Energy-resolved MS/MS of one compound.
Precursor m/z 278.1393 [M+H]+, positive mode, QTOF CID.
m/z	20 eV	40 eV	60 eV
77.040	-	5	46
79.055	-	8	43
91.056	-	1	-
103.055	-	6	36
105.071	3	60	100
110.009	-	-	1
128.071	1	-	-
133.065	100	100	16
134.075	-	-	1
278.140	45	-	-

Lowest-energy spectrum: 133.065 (C9H9O+) on top. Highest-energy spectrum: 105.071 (C8H9+) on top.
1. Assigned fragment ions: 133.065 C9H9O+, 105.071 C8H9+, 103.055 C8H7+, 79.055 C6H7+, 77.040 C6H5+
2. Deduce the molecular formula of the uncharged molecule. C15H19NO4
3. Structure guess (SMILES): Cc1ccc(C(=O)N2CCC(O)(C(=O)O)CC2)cc1C
